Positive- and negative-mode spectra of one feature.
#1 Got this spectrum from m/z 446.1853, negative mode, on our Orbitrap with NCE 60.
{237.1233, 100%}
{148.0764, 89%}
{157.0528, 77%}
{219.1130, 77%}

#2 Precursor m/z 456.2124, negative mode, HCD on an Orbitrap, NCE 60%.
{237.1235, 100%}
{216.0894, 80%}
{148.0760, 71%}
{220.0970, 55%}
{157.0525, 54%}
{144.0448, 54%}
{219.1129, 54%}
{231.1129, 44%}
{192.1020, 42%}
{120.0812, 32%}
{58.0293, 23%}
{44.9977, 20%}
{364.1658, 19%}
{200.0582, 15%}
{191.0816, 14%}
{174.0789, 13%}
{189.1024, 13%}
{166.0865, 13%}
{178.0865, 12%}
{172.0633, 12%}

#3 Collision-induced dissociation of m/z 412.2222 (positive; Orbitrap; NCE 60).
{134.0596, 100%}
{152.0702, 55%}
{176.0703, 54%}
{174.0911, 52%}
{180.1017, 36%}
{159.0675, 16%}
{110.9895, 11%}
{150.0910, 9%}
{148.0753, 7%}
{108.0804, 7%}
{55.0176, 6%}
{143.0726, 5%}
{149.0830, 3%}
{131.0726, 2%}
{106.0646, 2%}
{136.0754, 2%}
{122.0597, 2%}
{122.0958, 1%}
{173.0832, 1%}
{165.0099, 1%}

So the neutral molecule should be 411.2159 from 446.1853 as [M+Cl]-; 411.2142 from 456.2124 as [M+HCOO]-; 411.2149 from 412.2222 as [M+H]+.
{"formula": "C23H29N3O4", "fragments": "from the [M+Cl]- precursor, 237.1233 C12H17N2O3-, 219.1130 C12H15N2O2-, 148.0764 C9H10NO-", "class": "Organoheterocyclic compounds / Indoles and derivatives", "name": "ETHYL 5-(2-{[2-(5-METHOXY-1H-INDOL-3-YL)ETHYL]CARBAMOYL}ETHYL)-2,4-DIMETHYL-1H-PYRROLE-3-CARBOXYLATE", "smiles": "CCOC(=O)c1c(C)[nH]c(CCC(=O)NCCc2c[nH]c3ccc(OC)cc23)c1C"}
